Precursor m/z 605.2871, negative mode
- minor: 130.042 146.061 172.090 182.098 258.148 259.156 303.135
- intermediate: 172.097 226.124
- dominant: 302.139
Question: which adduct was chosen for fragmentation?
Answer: [2M-H]-
Question: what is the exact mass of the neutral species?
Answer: 303.1471
Question: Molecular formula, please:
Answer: C17H21NO4
Question: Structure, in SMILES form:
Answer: COCC1(C(=O)O)CCCN(C(=O)C2Cc3ccccc32)C1
Question: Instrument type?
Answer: Bruker timsTOF Pro 2
Question: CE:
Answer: 20/40/60 eV combined
Question: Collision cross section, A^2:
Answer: 257.1
